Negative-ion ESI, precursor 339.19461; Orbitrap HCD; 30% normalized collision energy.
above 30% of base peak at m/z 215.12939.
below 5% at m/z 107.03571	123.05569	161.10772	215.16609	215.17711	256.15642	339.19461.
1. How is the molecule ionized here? [M-H]-
2. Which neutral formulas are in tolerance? C15H33FN2OS2 (+0.2 ppm), C15H25FN6O2 (-1.2 ppm), C18H24N6O (+2.1 ppm), C12H26F2N6O3 (-4.6 ppm), C23H26F2 (+4.8 ppm); 17 CHNOPSFCl formulas within 5 ppm
3. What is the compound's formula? C18H24N6O
4. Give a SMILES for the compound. CCCC(CCC)C(=O)Nc1c(C#N)cnn1-c1nc(C)cc(C)n1
5. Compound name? N-[1-(4,6-dimethylpyrimidin-2-yl)-4-cyanopyrazol-5-yl]-2-propylpentanamide
